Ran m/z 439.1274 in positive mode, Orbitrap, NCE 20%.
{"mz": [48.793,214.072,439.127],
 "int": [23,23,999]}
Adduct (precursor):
[M+H]+
Formulas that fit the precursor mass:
C17H24ClFN2O8 (-0.9 ppm), C21H19ClN6O3 (-1.4 ppm), C19H23N2O8P (+2.1 ppm), C32H16F2 (-4.3 ppm); 142 CHNOPSFCl formulas within 5 ppm
Top-ranked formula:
C21H19ClN6O3
Proposed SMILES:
O=C(COc1ccc(Cl)cc1)N1CCN(c2ccc3nnc(-c4ccco4)n3n2)CC1
